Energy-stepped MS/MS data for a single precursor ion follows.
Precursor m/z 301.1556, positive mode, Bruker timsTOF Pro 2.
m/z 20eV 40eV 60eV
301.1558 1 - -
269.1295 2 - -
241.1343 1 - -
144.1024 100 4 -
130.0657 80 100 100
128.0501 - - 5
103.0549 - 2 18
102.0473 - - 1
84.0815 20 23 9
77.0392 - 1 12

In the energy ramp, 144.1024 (C7H14NO2+) starts as the base peak and 130.0657 (C9H8N+) ends as it.
Adduct	[M+H]+
Fragments	144.1024 C7H14NO2+, 130.0657 C9H8N+, 84.0815 C5H10N+, 77.0392 C6H5+
Formula	C17H20N2O3
Smiles	COC(=O)C(C)N(C(=O)Cc1c[nH]c2ccccc12)C1CC1
Name	methyl 2-[N-cyclopropyl-2-(1H-indol-3-yl)acetamido]propanoate
